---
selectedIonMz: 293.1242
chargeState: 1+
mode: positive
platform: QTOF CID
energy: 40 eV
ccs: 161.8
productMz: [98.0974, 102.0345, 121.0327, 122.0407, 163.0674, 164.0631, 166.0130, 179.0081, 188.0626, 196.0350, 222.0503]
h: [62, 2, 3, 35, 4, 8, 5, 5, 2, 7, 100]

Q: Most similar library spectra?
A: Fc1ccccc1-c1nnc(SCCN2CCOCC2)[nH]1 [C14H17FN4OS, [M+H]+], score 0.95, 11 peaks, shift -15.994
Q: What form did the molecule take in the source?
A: [M+H]+
Q: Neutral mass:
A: 292.1158
Q: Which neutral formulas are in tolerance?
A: C13H16N4O4 (-0.8 ppm), C14H17FN4S (+3.9 ppm), C11H15F3N4O2 (+7.6 ppm), C11H21FN4S2 (-7.7 ppm); 26 CHNOPSFCl formulas within 10 ppm
Q: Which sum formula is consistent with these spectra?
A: C14H17FN4S
Q: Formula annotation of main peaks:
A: 222.0503 C10H9FN3S+, 164.0631 C8H7FN3+, 98.0974 C6H12N+
Q: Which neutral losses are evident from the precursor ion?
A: C4H9N (pyrrolidine) to 222.0503
Q: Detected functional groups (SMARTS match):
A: tertiary amine, thioether, benzene ring, pyrrolidine, aryl fluoride
Q: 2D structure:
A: Fc1ccccc1-c1nnc(SCCN2CCCC2)[nH]1
